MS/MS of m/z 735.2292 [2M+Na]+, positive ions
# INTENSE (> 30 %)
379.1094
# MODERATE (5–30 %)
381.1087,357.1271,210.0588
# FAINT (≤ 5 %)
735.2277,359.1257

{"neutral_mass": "356.1195", "formula": "C19H20N2O3S", "groups": "amide, sulfonamide, benzene ring, pyrrolidine", "smiles": "O=S(=O)(c1ccccc1)N1CCCC1C(=O)N1CCc2ccccc21", "instrument": "Bruker timsTOF Pro 2", "collision_energy": "20/40/60 eV combined", "ccs": "259.1"}
